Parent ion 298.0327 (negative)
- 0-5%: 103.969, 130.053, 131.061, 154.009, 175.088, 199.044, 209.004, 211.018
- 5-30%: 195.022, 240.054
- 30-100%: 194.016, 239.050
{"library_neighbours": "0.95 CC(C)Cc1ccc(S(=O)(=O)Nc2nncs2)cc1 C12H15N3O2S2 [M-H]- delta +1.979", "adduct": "[M-H]-", "formula": "C11H13N3O3S2", "rdbe": "7", "smiles": "CCOCc1cccc(S(=O)(=O)Nc2nncs2)c1", "instrument": "Bruker timsTOF Pro 2", "collision_energy": "40 eV", "ccs": "164.4"}
